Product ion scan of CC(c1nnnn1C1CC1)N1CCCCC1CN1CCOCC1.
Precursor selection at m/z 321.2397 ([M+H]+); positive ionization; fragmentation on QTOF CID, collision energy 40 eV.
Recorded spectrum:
**MINOR (up to 5%)** 81.0709 [C6H9+] / 151.1241 [C9H15N2+]
**MODERATE (5 to 30%)** 100.0766 [C5H10NO+] / 124.1130 [C8H14N+] / 128.1079 [C7H14NO+] / 211.1814 [C12H23N2O+]
**MAJOR (over 30%)** 112.1131 [C7H14N+] / 126.1286 [C8H16N+]
CCS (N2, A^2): 174.2
